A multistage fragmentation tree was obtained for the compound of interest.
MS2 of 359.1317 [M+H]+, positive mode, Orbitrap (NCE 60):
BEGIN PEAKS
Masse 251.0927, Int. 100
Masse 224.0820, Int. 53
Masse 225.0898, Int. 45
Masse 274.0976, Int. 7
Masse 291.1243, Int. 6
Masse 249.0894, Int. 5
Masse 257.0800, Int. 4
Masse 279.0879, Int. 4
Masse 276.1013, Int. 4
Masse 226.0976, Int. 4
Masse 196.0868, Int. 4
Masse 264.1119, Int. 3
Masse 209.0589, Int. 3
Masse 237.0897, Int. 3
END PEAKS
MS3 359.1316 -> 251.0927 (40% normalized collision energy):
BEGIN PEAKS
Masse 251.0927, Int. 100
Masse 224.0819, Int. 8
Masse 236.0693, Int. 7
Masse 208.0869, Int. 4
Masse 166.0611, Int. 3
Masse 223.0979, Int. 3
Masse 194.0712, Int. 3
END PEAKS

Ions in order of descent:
C18H17F2N4O2+ -(C4H6F2O)-> C14H11N4O+
- what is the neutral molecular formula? C18H16F2N4O2
- Suggested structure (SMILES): Cn1c(=O)[nH]c2ncc(-c3cccc(C(=O)NC4(C(F)F)CC4)c3)cc21
- What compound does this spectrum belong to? N-[1-(difluoromethyl)cyclopropyl]-3-{1-methyl-2-oxo-1H,2H,3H-imidazo[4,5-b]pyridin-6-yl}benzamide
